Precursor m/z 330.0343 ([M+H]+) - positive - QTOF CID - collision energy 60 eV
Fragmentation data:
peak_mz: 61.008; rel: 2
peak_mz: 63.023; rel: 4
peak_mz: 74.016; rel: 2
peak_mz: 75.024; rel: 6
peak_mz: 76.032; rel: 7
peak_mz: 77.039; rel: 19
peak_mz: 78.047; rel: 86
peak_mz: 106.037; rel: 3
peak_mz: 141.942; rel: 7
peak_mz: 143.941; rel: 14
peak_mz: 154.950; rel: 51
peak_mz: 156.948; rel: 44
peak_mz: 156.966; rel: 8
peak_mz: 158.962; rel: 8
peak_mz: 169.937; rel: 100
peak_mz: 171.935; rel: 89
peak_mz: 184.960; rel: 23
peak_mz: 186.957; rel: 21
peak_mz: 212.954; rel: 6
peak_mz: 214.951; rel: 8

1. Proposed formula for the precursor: C13H17BrNO4+
2. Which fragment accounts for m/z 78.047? C6H6+
3. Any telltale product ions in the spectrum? 77.039 = phenyl
4. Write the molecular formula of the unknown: C13H16BrNO4
5. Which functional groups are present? carboxylic acid; amide; methoxy; benzene ring; aryl bromide
6. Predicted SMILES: COc1ccc(Br)c(C(=O)NC(C(=O)O)C(C)C)c1
